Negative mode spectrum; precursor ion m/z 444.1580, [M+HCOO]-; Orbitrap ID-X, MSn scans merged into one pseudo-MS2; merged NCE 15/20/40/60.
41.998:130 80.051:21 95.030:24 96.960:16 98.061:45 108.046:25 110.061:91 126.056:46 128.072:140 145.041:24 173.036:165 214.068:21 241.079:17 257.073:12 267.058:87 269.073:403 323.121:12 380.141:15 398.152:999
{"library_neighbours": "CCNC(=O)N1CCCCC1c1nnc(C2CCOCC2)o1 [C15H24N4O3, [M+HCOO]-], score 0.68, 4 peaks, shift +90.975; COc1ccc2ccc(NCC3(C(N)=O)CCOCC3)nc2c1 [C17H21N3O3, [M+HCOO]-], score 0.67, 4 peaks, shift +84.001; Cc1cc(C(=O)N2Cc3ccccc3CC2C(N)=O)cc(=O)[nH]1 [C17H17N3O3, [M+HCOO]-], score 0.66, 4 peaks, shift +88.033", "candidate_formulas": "C21H22FN3O4 (+0.9 ppm), C18H27Cl2N5O (+1.3 ppm), C22H18FN7 (-2.4 ppm); 58 CHNOPSFCl formulas within 5 ppm", "formula": "C21H22FN3O4", "smiles": "NC(=O)C1(CNC(=O)c2cccc(NC(=O)c3ccc(F)cc3)c2)CCOCC1"}
